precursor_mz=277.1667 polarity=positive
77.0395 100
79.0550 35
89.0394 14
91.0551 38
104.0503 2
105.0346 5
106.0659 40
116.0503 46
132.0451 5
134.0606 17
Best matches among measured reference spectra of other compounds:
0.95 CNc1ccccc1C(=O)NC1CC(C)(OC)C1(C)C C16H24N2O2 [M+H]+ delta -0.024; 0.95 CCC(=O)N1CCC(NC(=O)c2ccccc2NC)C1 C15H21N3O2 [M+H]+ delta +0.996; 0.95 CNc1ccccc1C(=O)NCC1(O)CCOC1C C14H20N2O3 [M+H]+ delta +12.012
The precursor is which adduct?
[M+H]+
Formulas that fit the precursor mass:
C14H20N4O2 (+2.9 ppm), C13H25ClN2O2 (-3.7 ppm), C9H21ClN8 (+6.0 ppm), C13H24O6 (+7.7 ppm), C11H24N4O2S (-9.3 ppm); 9 CHNOPSFCl formulas within 10 ppm
Based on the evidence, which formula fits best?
C14H20N4O2
Identify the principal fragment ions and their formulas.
116.0503 C8H6N+; 106.0659 C7H8N+; 77.0395 C6H5+
Functional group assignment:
amide, aniline nitrogen, urea, benzene ring, piperidine
Inferred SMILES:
CNc1ccccc1C(=O)N1CCC(NC(N)=O)CC1
Which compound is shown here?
{1-[2-(methylamino)benzoyl]piperidin-4-yl}urea
Instrument:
Bruker timsTOF Pro 2
Energy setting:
60 eV
Collision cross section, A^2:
159.5
